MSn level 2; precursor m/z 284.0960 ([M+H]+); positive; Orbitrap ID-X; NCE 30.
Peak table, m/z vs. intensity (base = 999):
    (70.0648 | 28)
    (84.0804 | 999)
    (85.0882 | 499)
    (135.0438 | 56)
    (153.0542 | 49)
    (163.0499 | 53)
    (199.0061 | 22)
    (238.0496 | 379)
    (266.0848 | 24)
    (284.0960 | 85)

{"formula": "C13H17NO4S", "groups": "carboxylic acid; sulfonamide; benzene ring; piperidine", "smiles": "O=S(=O)(c1cc(C(=O)O)ccc1C)N1CCCCC1"}
